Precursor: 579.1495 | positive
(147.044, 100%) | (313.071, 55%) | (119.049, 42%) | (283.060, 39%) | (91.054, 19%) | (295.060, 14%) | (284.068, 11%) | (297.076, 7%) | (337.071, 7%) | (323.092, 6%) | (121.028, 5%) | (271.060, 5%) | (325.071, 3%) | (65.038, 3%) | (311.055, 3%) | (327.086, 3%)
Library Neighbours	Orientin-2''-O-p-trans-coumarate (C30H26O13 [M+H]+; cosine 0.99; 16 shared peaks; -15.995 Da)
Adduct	[M+H]+
Neutral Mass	578.1424
Candidate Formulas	C24H39Cl2F2O3PS2 (-0.2 ppm), C30H26O12 (-0.4 ppm), C31H30O7S2 (-1.9 ppm), C27H27FO13 (-2.3 ppm), C31H22N4O8 (-2.7 ppm); 427 CHNOPSFCl formulas within 5 ppm
Formula	C30H26O12
Precursor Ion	C30H27O12+
Class	Flavonoids
Smiles	O=C(C=Cc1ccc(O)cc1)OC1C(c2c(O)cc(O)c3c(=O)cc(-c4ccc(O)cc4)oc23)OC(CO)C(O)C1O
Name	Vitexin 2''-O-p-coumarate
Main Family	Fabaceae
Instrument	Orbitrap ID-X
Collision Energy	NCE 60
